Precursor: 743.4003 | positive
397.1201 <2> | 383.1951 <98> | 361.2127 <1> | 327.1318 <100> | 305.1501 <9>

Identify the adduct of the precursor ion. [2M+Na]+
Exact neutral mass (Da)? 360.2049
What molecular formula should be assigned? C20H28N2O4
Annotate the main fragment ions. 383.1951 C20H28N2NaO4+; 327.1318 C16H20N2NaO4+; 305.1501 C16H21N2O4+
Top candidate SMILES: Cc1ccc(NC(=O)OC(C)(C)C)c2c1N(C(=O)C1CCCO1)CCC2
Which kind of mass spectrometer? Bruker timsTOF Pro 2
Which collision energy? 40 eV
Collision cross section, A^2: 282.1
